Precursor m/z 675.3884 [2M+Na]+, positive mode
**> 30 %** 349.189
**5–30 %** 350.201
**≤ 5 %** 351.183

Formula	C20H26N2O2
Precursor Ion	C40H52N4NaO4+
Instrument	Bruker timsTOF Pro 2
Collision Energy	40 eV
Ccs	274.4
